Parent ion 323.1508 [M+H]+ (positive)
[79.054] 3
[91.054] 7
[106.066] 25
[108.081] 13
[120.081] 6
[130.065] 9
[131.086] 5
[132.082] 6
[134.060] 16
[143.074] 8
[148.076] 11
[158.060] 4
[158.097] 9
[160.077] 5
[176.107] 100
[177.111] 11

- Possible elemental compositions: C12H24Cl2N6 (-1.3 ppm), C18H18N4O2 (+1.7 ppm), C13H16F2N8 (-9.5 ppm); 39 CHNOPSFCl formulas within 10 ppm
- Best-fit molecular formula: C18H18N4O2
- Which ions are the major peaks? 176.107 C11H14NO+, 134.060 C8H8NO+, 106.066 C7H8N+
- Characteristic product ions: 91.054 = benzyl/tropylium
- Report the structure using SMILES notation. O1CCCC1C(=O)Nc1cccc(CNc2ncccc2C#N)c1
- Name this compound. N-(3-{[(3-cyanopyridin-2-yl)amino]methyl}phenyl)oxolane-2-carboxamide
- Which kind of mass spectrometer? Bruker timsTOF Pro 2
- Energy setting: 40 eV
- CCS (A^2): 178.8
